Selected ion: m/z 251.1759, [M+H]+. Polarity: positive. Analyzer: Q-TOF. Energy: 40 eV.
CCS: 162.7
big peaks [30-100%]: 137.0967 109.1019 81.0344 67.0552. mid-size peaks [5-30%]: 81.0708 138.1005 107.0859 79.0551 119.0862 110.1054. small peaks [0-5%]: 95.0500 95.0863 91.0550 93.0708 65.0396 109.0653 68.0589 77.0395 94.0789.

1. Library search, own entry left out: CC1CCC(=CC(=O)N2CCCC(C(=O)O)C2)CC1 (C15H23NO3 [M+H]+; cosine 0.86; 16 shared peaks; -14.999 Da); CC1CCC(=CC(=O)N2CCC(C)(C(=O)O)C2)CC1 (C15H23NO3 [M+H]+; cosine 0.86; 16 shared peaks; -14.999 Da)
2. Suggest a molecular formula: C14H22N2O2
3. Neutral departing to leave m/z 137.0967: C5H10N2O
4. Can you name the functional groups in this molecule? amide; lactam
5. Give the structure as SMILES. CN(C(=O)C1=CCC(C)(C)CC1)C1CCNC1=O
